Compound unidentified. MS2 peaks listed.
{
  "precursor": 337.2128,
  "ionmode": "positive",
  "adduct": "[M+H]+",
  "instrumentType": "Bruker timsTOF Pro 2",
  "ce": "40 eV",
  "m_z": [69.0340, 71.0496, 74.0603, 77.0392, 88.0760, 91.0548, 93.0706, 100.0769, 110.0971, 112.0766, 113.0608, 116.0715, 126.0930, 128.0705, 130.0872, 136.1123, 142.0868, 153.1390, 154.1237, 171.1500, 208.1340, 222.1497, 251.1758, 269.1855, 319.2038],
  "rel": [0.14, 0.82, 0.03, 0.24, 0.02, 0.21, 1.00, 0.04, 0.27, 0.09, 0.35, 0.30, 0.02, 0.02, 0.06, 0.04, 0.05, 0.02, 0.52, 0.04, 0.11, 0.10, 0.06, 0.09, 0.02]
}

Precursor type [M+H]+; M(neutral) = 337.2128 - 1.0073 = 336.2055 Da.
We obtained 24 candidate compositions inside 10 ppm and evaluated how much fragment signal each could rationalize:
C11H28N8O2S -0.2 ppm, 87%
C18H28N2O4 +1.8 ppm, 100%
C12H29N6O3P +4.9 ppm, 88%
C11H25FN8O3 +6.4 ppm, 88%
C14H24N8O2 +9.8 ppm, 100%
Coverage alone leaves C18H28N2O4 and C14H24N8O2 tied. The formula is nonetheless C18H28N2O4 (+1.8 ppm, RDBE 6).
Peak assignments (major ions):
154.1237 C9H16NO+, loss of C9H13NO3
116.0715 C5H10NO2+, loss of C13H19NO2
113.0608 C6H9O2+, loss of C12H20N2O2
110.0971 C7H12N+, loss of C11H17NO4
93.0706 C7H9+, loss of C11H20N2O4
77.0392 C6H5+, loss of C12H24N2O4
71.0496 C4H7O+, loss of C14H22N2O3
Fragment-to-structure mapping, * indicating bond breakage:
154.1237 *C1CCC2(CC1)CN(*)CCO2
116.0715 *NC(=O)C1CCCO1
71.0496 *C1CCCO1
The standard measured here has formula C18H28N2O4 and structure O=C(NC1CCC2(CC1)CN(C(=O)C1CC1)CCO2)C1CCCO1.
